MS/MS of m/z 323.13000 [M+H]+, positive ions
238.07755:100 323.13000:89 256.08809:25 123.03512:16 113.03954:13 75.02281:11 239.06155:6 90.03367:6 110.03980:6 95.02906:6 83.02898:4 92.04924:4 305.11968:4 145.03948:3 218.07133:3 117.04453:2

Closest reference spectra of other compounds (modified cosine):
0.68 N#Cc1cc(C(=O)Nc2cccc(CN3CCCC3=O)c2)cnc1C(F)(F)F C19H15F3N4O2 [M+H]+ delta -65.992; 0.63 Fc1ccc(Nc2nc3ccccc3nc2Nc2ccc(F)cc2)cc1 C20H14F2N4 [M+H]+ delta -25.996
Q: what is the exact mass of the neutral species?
322.1230
Which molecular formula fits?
C18H15FN4O
Determine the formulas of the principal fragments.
238.07755 C14H9FN3+, 110.03980 C6H5FN+, 95.02906 C6H4F+, 90.03367 C6H4N+, 75.02281 C6H3+
Tentative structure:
O=C(NC1CC1)c1nc(Nc2ccc(F)cc2)c2ccccc2n1
What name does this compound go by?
N-cyclopropyl-4-[(4-fluorophenyl)amino]quinazoline-2-carboxamide
Instrument:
Orbitrap ID-X, MSn scans merged into one pseudo-MS2
CE:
merged NCE 20/40/45/60
